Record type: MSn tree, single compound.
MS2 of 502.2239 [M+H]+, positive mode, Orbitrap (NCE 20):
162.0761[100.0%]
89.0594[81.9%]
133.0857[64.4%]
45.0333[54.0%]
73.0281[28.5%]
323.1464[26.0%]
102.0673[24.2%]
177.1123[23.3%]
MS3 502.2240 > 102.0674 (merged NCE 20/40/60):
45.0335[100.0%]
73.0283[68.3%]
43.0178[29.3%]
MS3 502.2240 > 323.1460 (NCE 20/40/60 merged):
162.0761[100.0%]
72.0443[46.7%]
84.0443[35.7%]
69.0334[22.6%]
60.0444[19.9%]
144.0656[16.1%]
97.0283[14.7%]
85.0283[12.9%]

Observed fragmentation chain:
C18H36N3O13+ -(C13H26N3O11)-> C5H10O2+
C18H36N3O13+ -(C6H13NO5)-> C12H23N2O8+
So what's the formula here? C18H35N3O13
Class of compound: Organooxygen compounds / Carbohydrates and carbohydrate conjugates
Name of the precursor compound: D-Glucosaminide
Report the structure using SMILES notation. NC1C(OC2C(CO)OC(OC3C(CO)OC(O)C(N)C3O)C(N)C2O)OC(CO)C(O)C1O
